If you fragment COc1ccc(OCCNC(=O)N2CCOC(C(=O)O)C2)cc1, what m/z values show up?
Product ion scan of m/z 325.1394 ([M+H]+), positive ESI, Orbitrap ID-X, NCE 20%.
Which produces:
[
201.0869 : 1.00 <C8H13N2O4+>
132.0655 : 0.70 <C5H10NO3+>
325.1394 : 0.14 <C15H21N2O6+>
86.0600 : 0.11 <C4H8NO+>
130.0499 : 0.06 <C5H8NO3+>
168.1021 : 0.04 <C9H14NO2+>
155.0814 : 0.04 <C7H11N2O2+>
194.0811 : 0.03 <C10H12NO3+>
279.1343 : 0.02 <C14H19N2O4+>
]
